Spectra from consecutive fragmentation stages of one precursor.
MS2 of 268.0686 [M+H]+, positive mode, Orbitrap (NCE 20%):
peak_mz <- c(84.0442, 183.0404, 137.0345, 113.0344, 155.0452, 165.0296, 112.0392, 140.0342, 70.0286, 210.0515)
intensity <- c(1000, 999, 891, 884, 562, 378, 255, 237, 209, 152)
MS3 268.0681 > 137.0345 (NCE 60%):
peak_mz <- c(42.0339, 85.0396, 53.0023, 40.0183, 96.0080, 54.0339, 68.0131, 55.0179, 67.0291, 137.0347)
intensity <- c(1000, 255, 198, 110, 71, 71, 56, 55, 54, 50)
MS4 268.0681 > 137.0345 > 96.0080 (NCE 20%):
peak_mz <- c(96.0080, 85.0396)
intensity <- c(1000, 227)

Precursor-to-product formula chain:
C9H10N5O5+ -(C3H5N3O3)-> C6H5N2O2+ -(C2H3N)-> C4H2NO2+
Q: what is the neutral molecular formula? C9H9N5O5. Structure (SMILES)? [N-]=[N+]=NC1(CO)OC2C(Oc3nc(=O)ccn32)C1O.
